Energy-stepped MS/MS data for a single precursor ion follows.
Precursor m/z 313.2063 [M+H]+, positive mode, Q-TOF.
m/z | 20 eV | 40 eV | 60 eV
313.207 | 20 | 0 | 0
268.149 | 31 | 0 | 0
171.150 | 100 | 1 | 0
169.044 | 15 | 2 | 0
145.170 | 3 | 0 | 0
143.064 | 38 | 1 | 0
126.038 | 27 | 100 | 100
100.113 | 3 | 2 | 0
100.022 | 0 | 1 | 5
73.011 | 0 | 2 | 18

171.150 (C9H19N2O+) rules the low-energy spectrum, and 126.038 (C6H8NS+) rules the high-energy one.
Which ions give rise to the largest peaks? 268.149 C13H22N3OS+, 171.150 C9H19N2O+, 169.044 C7H9N2OS+, 143.064 C6H11N2S+, 126.038 C6H8NS+
MolecularFormula: C15H28N4OS
Structure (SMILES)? CCC(CC)(CNC(=O)NC(C)c1nc(C)cs1)N(C)C
